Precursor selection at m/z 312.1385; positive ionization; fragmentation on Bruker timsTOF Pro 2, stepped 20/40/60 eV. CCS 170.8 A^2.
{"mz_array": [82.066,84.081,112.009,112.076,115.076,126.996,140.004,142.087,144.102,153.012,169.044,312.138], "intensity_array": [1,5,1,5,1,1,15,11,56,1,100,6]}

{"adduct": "[M+H]+", "formula": "C14H21N3O3S", "groups": "ester, methoxy, urea, piperidine, thiazole", "name": "methyl 1-[(4-propyl-1,3-thiazol-2-yl)carbamoyl]piperidine-3-carboxylate", "smiles": "CCCc1csc(NC(=O)N2CCCC(C(=O)OC)C2)n1"}
